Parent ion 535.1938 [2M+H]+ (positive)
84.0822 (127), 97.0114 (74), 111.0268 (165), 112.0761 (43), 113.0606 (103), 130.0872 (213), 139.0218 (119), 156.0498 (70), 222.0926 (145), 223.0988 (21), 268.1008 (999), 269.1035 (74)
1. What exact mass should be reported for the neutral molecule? 267.0929
2. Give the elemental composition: C13H17NO3S
3. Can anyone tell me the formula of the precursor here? C26H35N2O6S2+
4. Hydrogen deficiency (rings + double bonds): 6
5. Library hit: 2-cyclopropyl-2-[3-(thiophen-3-yl)propanamido]propanoic acid
6. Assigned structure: CC(NC(=O)CCc1ccsc1)(C(=O)O)C1CC1
7. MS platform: Bruker timsTOF Pro 2
8. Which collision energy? 20/40/60 eV combined
9. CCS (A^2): 225.9
